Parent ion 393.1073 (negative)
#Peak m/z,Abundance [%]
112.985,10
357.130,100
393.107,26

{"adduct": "[M+Cl]-", "neutral_mass": "358.1385", "formula": "C16H26N2O3S2", "smiles": "CC(=O)NCCc1ccc(S(=O)(=O)NC2CCCCCCC2)s1", "instrument": "Orbitrap ID-X", "collision_energy": "15% (normalized)"}
